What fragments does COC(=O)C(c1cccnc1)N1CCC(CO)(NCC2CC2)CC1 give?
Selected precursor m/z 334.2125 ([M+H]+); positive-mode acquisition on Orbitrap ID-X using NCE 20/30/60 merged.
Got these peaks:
big peaks (> 30 %): 122.060 [C7H8NO+],179.082 [C9H11N2O2+],263.139 [C14H19N2O3+]
mid-size peaks (5–30 %): 110.060 [C6H8NO+],135.031 [C7H5NO2+],151.087 [C8H11N2O+],152.071 [C8H10NO2+],334.212 [C18H28N3O3+]
